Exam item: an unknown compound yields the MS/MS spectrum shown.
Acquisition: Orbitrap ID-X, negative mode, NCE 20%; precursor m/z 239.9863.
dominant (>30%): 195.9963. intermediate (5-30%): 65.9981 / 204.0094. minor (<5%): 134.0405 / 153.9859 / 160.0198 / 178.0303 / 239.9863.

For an [M-H]- ion, the uncharged species has mass 239.9863 + 1.0073 = 240.9936 Da.
How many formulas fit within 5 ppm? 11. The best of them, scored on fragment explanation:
C8HF2N3O4 +0.3 ppm, 16%
C9H5FNO4P -1.9 ppm, 88%
C13H4ClNO2 +2.2 ppm, 16%
C10H5ClFNO3 -2.6 ppm, 97%
C12H4NO3P +2.9 ppm, 16%
For C10H5ClFNO3, m/z 204.0094 corresponds to C10H3FNO3-; C9H5FNO4P offers no such fragment.
We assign C10H5ClFNO3, which fits the MS/MS peaks best (-2.6 ppm; RDBE = 8).
Explaining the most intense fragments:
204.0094 C10H3FNO3-, loss of hydrogen chloride (ClH)
195.9963 C9H4ClFNO-, loss of carbon dioxide (CO2)
160.0198 C9H3FNO-, loss of CHClO2
65.9981 C3NO-, loss of C7H4ClFO2
Each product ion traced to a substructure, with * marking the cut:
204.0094 *c1cc(F)ccc1-c1oncc1C(=O)O
195.9963 *c1cnoc1-c1ccc(F)cc1Cl
160.0198 *c1cc(F)ccc1-c1oncc1*
65.9981 *c1cnoc1*
Final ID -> Clc1cc(F)ccc1-c1oncc1C(=O)O | C10H5ClFNO3
